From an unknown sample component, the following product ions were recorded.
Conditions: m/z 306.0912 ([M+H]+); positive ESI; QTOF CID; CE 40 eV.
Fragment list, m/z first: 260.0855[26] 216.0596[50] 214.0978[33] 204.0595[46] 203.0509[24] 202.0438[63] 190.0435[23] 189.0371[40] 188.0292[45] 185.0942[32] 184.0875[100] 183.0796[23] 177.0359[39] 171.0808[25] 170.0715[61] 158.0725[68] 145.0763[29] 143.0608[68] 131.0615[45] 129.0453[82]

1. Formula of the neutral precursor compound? C14H15N3O3S
2. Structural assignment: O=C(O)CSc1nc2ccccc2nc1N1CCOCC1
